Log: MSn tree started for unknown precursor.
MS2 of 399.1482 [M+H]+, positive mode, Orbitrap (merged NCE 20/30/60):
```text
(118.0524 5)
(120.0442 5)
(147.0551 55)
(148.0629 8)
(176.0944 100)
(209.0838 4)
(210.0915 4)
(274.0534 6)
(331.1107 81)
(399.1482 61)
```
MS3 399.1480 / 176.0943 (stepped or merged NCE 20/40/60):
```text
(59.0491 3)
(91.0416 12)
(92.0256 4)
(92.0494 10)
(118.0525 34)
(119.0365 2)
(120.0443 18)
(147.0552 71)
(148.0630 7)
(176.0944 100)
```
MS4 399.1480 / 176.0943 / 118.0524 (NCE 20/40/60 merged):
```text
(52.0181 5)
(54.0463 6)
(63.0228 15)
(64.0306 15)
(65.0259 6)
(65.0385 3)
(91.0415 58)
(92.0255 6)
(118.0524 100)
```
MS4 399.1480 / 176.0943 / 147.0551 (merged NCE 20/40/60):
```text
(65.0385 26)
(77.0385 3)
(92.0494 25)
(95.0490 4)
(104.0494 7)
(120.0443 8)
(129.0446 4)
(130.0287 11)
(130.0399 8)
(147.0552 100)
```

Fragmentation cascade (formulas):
C20H23N4O3S+, minus C10H11N2O2S gives C10H12N2O+, minus C3H6O gives C7H6N2+
C20H23N4O3S+, minus C10H11N2O2S gives C10H12N2O+, minus C2H5 gives C8H7N2O+
Formula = C20H22N4O3S
Smiles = Cc1ccc(S(=O)(=O)Nc2ccccc2C(=O)NCCCn2ccnc2)cc1
